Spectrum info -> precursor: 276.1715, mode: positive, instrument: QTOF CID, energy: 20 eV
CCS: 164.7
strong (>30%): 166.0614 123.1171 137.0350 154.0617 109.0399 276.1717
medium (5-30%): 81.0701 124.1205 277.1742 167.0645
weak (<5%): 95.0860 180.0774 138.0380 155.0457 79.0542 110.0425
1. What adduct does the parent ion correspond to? [M+H]+
2. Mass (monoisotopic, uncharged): 275.1634
3. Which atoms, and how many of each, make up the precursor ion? C15H22N3O2+
4. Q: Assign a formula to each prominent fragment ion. 166.0614 C7H8N3O2+; 137.0350 C6H5N2O2+; 123.1171 C9H15+
5. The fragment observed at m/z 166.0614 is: C7H8N3O2+
6. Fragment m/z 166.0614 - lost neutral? C8H14
7. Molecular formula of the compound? C15H21N3O2
8. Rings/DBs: 7
9. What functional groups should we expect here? amide; methoxy
10. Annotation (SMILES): COc1cncc(C(=O)N2CC3(CCC3)C2C(C)C)n1
